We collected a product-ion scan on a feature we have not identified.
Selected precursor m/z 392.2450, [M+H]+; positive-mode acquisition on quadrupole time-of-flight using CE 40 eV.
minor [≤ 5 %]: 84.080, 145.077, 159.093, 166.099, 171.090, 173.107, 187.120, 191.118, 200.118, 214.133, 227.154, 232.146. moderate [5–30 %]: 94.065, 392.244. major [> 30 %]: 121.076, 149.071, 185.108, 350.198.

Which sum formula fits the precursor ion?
C23H30N5O+
Key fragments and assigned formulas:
350.198 C20H24N5O+; 185.108 C12H13N2+; 149.071 C8H9N2O+; 121.076 C7H9N2+; 94.065 C6H8N+
What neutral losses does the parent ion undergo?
C3H6 (propene) to 350.198
Do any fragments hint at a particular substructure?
84.080 = tetrahydropyridinium (piperidine type)
Elemental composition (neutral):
C23H29N5O
Tentative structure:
CC(C)n1c(C2CCCN(C(=O)c3ccnc(N(C)C)c3)C2)nc2ccccc21
